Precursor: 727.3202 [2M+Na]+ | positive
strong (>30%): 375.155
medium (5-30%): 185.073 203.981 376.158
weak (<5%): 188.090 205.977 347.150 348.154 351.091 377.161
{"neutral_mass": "352.1648", "formula": "C18H20N6O2", "smiles": "COC1CN(C(=O)c2ccccc2Cn2cccn2)CC1c1c[nH]nn1", "instrument": "Bruker timsTOF Pro 2", "collision_energy": "60 eV", "ccs": "261.5"}
